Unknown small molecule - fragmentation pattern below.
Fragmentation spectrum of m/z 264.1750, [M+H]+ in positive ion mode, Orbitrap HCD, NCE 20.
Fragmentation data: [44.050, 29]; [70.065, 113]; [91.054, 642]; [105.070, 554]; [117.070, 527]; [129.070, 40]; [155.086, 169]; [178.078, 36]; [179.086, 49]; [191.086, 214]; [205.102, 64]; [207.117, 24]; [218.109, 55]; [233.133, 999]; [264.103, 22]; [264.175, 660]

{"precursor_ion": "C19H22N+", "neutral_losses": "CH5N (methylamine) to 233.133", "diagnostic_ions": "91.054 = benzyl/tropylium", "formula": "C19H21N", "name": "nortriptyline", "smiles": "CNCCC=C1c2ccccc2CCc2ccccc21"}
